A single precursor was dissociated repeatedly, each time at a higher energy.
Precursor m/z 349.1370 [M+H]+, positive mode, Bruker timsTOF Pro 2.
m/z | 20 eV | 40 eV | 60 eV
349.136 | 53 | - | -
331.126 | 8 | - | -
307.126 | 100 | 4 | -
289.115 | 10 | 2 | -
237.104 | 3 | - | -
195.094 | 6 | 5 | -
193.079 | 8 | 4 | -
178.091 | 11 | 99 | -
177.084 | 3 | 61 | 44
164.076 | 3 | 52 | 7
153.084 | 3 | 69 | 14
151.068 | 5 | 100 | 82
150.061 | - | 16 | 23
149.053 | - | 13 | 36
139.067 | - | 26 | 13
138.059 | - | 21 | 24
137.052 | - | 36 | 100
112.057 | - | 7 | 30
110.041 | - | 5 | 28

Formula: C18H18F2N2O3
Name: 8-fluoro-5-[3-(2-fluorophenoxy)-2-hydroxypropyl]-2,3,4,5-tetrahydro-1H-1,5-benzodiazepin-2-one
Smiles: O=C1CCN(CC(O)COc2ccccc2F)c2ccc(F)cc2N1
